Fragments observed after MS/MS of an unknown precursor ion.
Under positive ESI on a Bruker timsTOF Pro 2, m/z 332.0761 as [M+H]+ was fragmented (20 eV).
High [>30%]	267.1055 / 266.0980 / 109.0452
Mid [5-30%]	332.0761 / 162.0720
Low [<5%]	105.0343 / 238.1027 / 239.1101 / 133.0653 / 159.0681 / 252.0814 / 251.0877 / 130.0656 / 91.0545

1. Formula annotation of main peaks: 109.0452 C7H6F+
2. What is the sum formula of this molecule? C17H14FNO3S
3. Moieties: sulfone; benzene ring; aryl fluoride
4. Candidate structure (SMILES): O=S(=O)(Cc1cccc(F)c1)Cc1cc(-c2ccccc2)on1
